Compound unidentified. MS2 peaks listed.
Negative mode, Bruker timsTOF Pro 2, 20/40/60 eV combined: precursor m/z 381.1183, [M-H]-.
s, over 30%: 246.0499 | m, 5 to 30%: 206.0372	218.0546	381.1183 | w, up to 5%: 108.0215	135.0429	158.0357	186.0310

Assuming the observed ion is [M-H]-, M is 381.1183 + 1.0073 = 382.1256 Da.
Taking C17H17F3N4O3 from the 136 candidates at 10 ppm (+0.8 ppm error, RDBE 10).
Formulas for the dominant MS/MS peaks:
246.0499 C9H7F3N3O2-, loss of C8H9NO
218.0546 C8H7F3N3O-, loss of C9H9NO2
206.0372 C9H5FN3O2-, loss of C8H11F2NO
Cleavage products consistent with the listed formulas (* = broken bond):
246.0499 *C(=O)CC(*)C(=O)Nc1cnn(CC(F)(F)F)c1
Output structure COc1ccccc1N1CC(C(=O)Nc2cnn(CC(F)(F)F)c2)CC1=O, formula C17H17F3N4O3.
